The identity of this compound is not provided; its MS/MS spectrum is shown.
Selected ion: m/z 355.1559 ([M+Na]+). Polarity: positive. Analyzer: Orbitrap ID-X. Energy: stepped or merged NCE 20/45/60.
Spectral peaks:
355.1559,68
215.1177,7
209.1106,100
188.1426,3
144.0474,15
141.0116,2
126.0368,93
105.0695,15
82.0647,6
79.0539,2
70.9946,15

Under [M+Na]+, neutral M equals 355.1559 - 22.9892 = 332.1667 Da.
Candidates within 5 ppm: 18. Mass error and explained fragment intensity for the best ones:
C15H26FN2O3P +0.5 ppm, 56%
C17H24N4OS -1.2 ppm, 100%
C14H22F2N4O3 +2.1 ppm, 50%
C10H21FN10S +3.4 ppm, 93%
C14H25FN4O2S -4.7 ppm, 97%
Parsimony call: C17H24N4OS (-1.2 ppm, RDBE 8) beats C14H25FN4O2S, which covers the fragments equally but needs more heteroatom kinds.
Assigned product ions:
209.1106 C11H17N2S+, loss of C6H7N2NaO
126.0368 C6H8NS+, loss of C11H16N3NaO
82.0647 C5H8N+, loss of C12H16N3NaOS
Parts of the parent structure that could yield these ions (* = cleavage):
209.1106 *C1CCCCN1Cc1csc(CC)n1
126.0368 *Cc1csc(CC)n1
82.0647 *C1CCCCN1*
Compound: CCc1nc(CN2CCCCC2c2nnc(C3CCC3)o2)cs1; Formula: C17H24N4OS
